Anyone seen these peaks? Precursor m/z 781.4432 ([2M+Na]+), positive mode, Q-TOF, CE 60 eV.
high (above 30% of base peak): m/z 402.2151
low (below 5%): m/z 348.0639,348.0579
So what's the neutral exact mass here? 379.2260. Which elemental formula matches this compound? C23H29N3O2. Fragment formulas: 402.2151 C23H29N3NaO2+. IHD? 11.
